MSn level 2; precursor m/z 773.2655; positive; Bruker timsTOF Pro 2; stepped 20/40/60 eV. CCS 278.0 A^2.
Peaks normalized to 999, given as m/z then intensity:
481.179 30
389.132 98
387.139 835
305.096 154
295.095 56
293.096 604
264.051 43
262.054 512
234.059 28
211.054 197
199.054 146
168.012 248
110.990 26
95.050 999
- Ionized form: [2M+H]+
- Predicted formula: C20H22N2O4S
- Which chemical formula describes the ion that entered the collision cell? C40H45N4O8S2+
- What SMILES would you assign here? CN(Cc1ccc(C)o1)C(=O)c1ccc(C(=O)N(C)Cc2ccc(C)o2)s1
